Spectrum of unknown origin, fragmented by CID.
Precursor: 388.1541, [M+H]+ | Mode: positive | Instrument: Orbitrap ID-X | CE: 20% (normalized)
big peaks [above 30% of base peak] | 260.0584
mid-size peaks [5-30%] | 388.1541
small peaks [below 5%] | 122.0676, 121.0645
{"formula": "C19H22ClN5O2", "smiles": "Cc1cc(C)nc(Nc2ccc(Cl)c(C(=O)N(C)C3CCN(C)C3=O)c2)n1"}
